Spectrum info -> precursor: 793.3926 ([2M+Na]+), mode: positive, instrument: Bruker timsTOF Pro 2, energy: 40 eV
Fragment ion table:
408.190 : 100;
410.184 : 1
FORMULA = C21H27N3O4
FRAGMENTS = 408.190 C21H27N3NaO4+
